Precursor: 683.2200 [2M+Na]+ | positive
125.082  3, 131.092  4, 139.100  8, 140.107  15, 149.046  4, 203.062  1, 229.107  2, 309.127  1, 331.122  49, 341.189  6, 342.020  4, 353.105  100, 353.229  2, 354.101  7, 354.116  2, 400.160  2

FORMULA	C16H18N4O2S
RDBE	10
GROUPS	sulfonamide; benzene ring
SMILES	CC(C)c1nc(NS(=O)(=O)c2ccc3ccccc3c2)n(C)n1
INSTRUMENT	Bruker timsTOF Pro 2
COLLISION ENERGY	60 eV
CCS	261.8
